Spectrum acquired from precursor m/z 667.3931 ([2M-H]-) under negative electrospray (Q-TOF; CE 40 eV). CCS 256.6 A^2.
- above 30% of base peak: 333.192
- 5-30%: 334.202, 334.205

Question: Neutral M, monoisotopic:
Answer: 334.2005
Question: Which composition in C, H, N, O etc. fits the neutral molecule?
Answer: C17H26N4O3
Question: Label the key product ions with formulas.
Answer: 333.192 C17H25N4O3-
